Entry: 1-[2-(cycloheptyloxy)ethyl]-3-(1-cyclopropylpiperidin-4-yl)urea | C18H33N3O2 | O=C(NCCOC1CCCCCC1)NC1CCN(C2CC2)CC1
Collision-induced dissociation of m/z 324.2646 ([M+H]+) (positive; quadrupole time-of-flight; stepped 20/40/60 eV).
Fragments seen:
small peaks, 0-5%:
122.097, 84.081, 82.065, 70.066
mid-size peaks, 5-30%:
228.171, 158.154, 141.139, 96.081
big peaks, 30-100%:
324.265, 167.118, 124.113
CCS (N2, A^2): 182.9
